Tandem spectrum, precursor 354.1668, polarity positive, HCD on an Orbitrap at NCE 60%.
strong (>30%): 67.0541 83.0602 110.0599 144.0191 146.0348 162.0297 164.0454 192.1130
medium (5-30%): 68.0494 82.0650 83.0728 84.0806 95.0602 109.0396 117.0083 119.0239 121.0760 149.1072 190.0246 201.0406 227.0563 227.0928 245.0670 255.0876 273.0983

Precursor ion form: [M+H]+
Neutral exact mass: 353.1600
Parent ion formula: C17H20N7O2+
Main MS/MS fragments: 192.1130 C10H14N3O+; 146.0348 C7H4N3O+; 144.0191 C7H2N3O+; 110.0599 C6H8NO+; 95.0602 C5H7N2+; 83.0602 C4H7N2+; 82.0650 C5H8N+; 67.0541 C5H7+
Formula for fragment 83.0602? C4H7N2+
Assign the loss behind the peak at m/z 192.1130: C7H6N4O
What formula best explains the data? C17H19N7O2
Structural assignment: Cc1cnn(C2CCCN(C(=O)c3ccnc4c(C(N)=O)cnn34)C2)c1
